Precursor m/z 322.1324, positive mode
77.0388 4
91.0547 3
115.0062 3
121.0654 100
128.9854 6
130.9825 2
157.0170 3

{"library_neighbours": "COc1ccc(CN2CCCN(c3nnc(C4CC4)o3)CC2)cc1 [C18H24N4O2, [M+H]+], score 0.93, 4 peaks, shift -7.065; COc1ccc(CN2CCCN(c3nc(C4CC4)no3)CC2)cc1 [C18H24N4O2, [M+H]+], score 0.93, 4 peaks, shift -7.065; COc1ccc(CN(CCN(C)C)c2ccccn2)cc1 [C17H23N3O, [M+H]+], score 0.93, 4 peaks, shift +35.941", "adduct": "[M+H]+", "candidate_formulas": "C9H19F4N5OS (+1.5 ppm), C16H20ClN3O2 (+2.2 ppm), C8H18F3N5O5 (-2.7 ppm), C9H14F3N9O (-6.9 ppm); 46 CHNOPSFCl formulas within 10 ppm", "formula": "C16H20ClN3O2", "fragments": "157.0170 C6H6ClN2O+; 128.9854 C4H2ClN2O+; 121.0654 C8H9O+; 91.0547 C7H7+; 77.0388 C6H5+", "diagnostic_ions": "121.0654 = methoxybenzyl, 91.0547 = benzyl/tropylium, 77.0388 = phenyl", "smiles": "CCN(Cc1ccc(OC)cc1)C(=O)c1c(Cl)cnn1CC", "name": "4-chloro-N,1-diethyl-N-[(4-methoxyphenyl)methyl]-1H-pyrazole-5-carboxamide", "instrument": "Bruker timsTOF Pro 2", "collision_energy": "40 eV", "ccs": "169.3"}
